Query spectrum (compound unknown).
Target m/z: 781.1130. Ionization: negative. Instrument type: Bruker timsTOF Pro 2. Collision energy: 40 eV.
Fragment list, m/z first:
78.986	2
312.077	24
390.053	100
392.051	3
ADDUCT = [2M-H]-
FORMULA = C14H18ClN3O6S
SMILES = c1cc(C(=O)N2CCOC(CN(CC(=O)O)S(C)(=O)=O)C2)ncc1Cl
